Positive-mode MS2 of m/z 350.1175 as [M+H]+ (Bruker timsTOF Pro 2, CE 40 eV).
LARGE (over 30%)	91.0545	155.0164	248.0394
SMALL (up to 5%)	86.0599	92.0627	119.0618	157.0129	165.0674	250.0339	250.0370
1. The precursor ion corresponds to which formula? C16H20N3O4S+
2. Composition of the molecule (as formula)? C16H19N3O4S
3. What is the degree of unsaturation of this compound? 9
4. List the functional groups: amide, benzene ring
5. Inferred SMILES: C(=O)(CNC(=O)c1ccn(S(=O)(=O)c2ccc(C)cc2)c1)NCC
6. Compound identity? N-ethyl-2-{[1-(4-methylbenzenesulfonyl)-1H-pyrrol-3-yl]formamido}acetamide
